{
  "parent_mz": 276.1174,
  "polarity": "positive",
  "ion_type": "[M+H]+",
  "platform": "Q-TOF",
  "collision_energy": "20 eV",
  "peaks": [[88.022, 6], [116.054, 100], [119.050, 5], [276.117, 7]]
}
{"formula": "C14H17N3OS", "fragments": "116.054 C5H10NS+, 88.022 C3H6NS+", "smiles": "C(c1noc(-c2cccc(C)c2)n1)N1CCSCC1"}
